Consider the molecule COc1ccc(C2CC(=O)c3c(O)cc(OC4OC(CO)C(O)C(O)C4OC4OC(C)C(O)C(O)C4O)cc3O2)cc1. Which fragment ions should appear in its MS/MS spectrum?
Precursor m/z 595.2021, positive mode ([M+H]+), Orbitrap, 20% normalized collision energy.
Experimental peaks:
287.0914	100
85.0281	9
129.0543	7
153.0181	4
71.0488	4
329.1017	3
147.0649	3
353.1016	3
